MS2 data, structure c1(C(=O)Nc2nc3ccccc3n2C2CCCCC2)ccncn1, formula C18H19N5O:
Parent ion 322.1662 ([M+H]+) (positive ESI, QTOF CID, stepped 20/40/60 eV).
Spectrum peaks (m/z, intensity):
strong (>30%): 322.1671 [C18H20N5O+] 240.0889 [C12H10N5O+] 160.0513 [C8H6N3O+]
medium (5-30%): 132.0563 [C7H6N3+] 81.0453 [C4H5N2+]
weak (<5%): 105.0454
CCS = 175.7
